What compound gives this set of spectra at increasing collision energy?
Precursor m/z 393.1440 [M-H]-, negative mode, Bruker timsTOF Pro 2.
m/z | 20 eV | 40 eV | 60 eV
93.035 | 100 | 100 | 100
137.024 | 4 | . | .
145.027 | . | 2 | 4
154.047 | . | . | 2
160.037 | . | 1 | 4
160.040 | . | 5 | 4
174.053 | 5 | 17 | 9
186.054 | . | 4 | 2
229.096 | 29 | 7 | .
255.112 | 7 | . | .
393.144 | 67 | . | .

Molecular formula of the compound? C20H21F3N2O3
Report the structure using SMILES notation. O=C(O)c1ccccc1OCCN1CCN(c2cccc(C(F)(F)F)c2)CC1
